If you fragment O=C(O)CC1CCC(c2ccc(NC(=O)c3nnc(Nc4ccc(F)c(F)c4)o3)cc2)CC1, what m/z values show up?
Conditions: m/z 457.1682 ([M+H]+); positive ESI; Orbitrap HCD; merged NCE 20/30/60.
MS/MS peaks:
|m/e|I|ion|
|:---|:---|:---|
|43.0290|17|CH3N2+|
|81.0698|5|C6H9+|
|128.0308|7|C6H4F2N+|
|153.0260|16||
|169.0335|13||
|198.0477|100|C8H6F2N3O+|
|224.1080|5||
